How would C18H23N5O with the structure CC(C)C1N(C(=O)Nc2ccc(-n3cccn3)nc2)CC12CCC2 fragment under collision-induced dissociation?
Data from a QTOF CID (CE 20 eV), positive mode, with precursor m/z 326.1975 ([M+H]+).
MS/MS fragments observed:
123.1175; 25 / 140.1443; 66 / 187.0624; 999 / 326.1984; 707
CCS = 185.4
